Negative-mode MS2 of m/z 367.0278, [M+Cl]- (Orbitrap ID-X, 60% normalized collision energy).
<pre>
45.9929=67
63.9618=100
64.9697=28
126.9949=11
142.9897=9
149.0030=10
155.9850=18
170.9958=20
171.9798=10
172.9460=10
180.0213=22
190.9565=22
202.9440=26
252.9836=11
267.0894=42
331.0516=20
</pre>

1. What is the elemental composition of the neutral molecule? C13H17ClN2O4S
2. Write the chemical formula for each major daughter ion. 331.0516 C13H16ClN2O4S-, 155.9850 C6H3ClNO2-, 64.9697 HO2S-, 63.9618 O2S-, 45.9929 NO2-
3. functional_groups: nitro; sulfonamide; benzene ring; aryl chloride
4. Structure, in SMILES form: CC1CCC(NS(=O)(=O)c2ccc(Cl)c([N+](=O)[O-])c2)CC1
